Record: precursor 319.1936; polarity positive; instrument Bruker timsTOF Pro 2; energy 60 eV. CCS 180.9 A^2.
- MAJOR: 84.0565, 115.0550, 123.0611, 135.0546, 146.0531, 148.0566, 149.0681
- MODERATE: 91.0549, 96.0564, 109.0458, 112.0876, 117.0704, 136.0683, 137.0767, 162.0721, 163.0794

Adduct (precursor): [M+H]+. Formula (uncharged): C17H23FN4O. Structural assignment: CCn1nnc(C)c1CN1CCOC(c2ccc(F)c(C)c2)C1.
